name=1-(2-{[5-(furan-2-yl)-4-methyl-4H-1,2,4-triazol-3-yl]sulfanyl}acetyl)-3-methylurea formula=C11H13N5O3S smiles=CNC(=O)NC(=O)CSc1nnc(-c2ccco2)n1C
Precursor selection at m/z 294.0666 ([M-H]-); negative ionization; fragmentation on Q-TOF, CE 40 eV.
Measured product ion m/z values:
strong (>30%): 180.024 [C7H6N3OS-]
medium (5-30%): 148.052 [C7H6N3O-] 163.062
weak (<5%): 72.975 [C2HOS-] 164.999
